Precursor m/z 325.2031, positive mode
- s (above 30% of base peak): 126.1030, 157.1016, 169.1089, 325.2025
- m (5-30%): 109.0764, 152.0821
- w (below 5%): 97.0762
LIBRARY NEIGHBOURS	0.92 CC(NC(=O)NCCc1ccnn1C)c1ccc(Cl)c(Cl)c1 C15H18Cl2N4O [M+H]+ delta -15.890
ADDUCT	[M+H]+
FORMULA	C19H24N4O
SMILES	Cn1nccc1CCNC(=O)NC1CC2CCCc3cccc1c32
INSTRUMENT	Bruker timsTOF Pro 2
COLLISION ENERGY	20 eV
CCS	181.4
